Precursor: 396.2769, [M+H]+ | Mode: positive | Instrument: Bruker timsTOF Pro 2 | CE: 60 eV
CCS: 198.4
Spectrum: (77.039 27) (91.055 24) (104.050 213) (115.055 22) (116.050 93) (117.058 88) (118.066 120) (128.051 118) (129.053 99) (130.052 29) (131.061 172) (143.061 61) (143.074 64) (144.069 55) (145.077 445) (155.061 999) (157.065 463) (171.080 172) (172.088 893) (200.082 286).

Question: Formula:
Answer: C23H33N5O
Question: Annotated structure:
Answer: Cn1cc(Nc2cccc(C(=O)N3CCCN(CC4CCCCC4)CC3)c2)cn1
Question: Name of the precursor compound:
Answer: N-{3-[4-(cyclohexylmethyl)-1,4-diazepane-1-carbonyl]phenyl}-1-methyl-1H-pyrazol-4-amine
